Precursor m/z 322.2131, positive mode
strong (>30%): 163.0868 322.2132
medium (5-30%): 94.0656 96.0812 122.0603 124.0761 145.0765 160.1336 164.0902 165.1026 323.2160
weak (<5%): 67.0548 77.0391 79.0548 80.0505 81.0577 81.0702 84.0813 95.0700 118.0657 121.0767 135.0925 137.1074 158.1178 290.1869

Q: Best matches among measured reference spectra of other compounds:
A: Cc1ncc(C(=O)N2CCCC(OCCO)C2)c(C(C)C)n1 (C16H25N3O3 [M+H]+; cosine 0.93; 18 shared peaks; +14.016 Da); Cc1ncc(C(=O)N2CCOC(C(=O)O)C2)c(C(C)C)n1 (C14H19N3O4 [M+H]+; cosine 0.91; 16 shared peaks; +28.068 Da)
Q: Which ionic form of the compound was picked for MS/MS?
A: [M+H]+
Q: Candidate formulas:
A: C14H28FN3O4 (-1.7 ppm), C17H27N3O3 (+1.8 ppm), C16H32ClNO3 (-3.9 ppm), C11H28N7O2P (+5.0 ppm), C12H25F2N7O (-9.5 ppm); 15 CHNOPSFCl formulas within 10 ppm
Q: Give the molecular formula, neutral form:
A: C17H27N3O3
Q: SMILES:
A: CC(C)c1nc(C)ncc1C(=O)N1CC(COC)OC(C)(C)C1
Q: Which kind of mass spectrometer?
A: Bruker timsTOF Pro 2
Q: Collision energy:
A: stepped 20/40/60 eV
Q: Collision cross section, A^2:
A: 182.6
